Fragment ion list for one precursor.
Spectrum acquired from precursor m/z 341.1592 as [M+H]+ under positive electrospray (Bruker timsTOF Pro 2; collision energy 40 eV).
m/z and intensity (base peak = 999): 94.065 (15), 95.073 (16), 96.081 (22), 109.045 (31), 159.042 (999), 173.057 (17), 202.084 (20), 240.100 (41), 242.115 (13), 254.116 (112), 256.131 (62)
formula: C16H19F3N4O
name: 3-[(1H-1,2,3-triazol-1-yl)methyl]-1-{[3-(trifluoromethyl)phenyl]methyl}piperidin-3-ol
smiles: OC1(Cn2ccnn2)CCCN(Cc2cccc(C(F)(F)F)c2)C1
